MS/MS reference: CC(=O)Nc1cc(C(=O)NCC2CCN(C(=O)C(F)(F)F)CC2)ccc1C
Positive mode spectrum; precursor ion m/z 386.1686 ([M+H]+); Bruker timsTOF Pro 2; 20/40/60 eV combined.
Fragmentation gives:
77.0389=0.032 (C6H5+); 79.0548=0.037 (C6H7+); 106.0657=0.065; 107.0497=0.041; 134.0607=0.058; 148.0763=0.145 (C9H10NO+); 176.0718=1.000; 344.1588=0.053 (C16H21F3N3O2+); 386.1688=0.078 (C18H23F3N3O3+)
